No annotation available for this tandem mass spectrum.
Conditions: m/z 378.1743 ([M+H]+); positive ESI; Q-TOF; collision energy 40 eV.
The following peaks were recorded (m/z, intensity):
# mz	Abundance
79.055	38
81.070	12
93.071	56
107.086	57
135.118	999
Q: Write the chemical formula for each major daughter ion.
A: 135.118 C10H15+, 107.086 C8H11+, 93.071 C7H9+, 79.055 C6H7+
Q: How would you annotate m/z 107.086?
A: C8H11+
Q: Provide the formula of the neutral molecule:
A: C20H27NO4S
Q: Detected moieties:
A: amide; sulfone; benzene ring
Q: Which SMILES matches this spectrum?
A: C12CC3CC(C1)CC(NC(=O)C(C)Oc1ccc(S(C)(=O)=O)cc1)(C2)C3
